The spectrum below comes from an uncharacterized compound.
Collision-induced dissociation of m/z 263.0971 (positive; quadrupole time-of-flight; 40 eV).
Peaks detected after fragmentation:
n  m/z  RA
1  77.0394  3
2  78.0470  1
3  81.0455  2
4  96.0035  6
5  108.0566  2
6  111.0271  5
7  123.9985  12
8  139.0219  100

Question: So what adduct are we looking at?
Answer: [M+H]+
Question: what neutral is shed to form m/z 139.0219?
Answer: C5H8N4
Question: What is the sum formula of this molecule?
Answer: C12H14N4OS
Question: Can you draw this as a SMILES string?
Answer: CCc1ccc(C(=O)NCc2nccc(N)n2)s1
Question: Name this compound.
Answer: N-[(4-aminopyrimidin-2-yl)methyl]-5-ethylthiophene-2-carboxamide
